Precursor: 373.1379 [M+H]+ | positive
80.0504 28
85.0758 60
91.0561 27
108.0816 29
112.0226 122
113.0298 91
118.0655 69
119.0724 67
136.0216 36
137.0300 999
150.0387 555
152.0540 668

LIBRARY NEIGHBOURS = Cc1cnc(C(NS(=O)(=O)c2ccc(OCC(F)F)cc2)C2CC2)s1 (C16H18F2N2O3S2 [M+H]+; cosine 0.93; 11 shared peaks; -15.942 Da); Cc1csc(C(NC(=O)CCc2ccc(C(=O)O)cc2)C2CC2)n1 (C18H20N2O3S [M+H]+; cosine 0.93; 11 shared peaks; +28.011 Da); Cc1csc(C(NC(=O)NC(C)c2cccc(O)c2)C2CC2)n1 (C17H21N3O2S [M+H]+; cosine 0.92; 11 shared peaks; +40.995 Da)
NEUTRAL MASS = 372.1290
FORMULA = C15H24N4O3S2
PRECURSOR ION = C15H25N4O3S2+
FRAGMENTS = 152.0540 C8H10NS+, 150.0387 C8H8NS+, 137.0300 C7H7NS+, 113.0298 C5H7NS+, 112.0226 C5H6NS+
SMILES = Cc1csc(C(NC(=O)N2CCN(S(C)(=O)=O)C(C)C2)C2CC2)n1
NAME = (3S)-N-[cyclopropyl(4-methyl-1,3-thiazol-2-yl)methyl]-4-methanesulfonyl-3-methylpiperazine-1-carboxamide
INSTRUMENT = Bruker timsTOF Pro 2
COLLISION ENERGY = 60 eV
CCS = 177.7
